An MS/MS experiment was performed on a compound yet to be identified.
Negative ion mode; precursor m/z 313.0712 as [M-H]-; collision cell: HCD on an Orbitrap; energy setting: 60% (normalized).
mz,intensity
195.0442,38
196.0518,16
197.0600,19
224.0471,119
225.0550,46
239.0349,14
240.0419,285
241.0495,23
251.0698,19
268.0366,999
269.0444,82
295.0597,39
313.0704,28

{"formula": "C17H14O6", "smiles": "CC(O)Cc1cc(O)c2c(c1)C(=O)c1cc(O)cc(O)c1C2=O", "name": "1,3,8-trihydroxy-6-[(2S)-2-hydroxypropyl]anthracene-9,10-dione"}
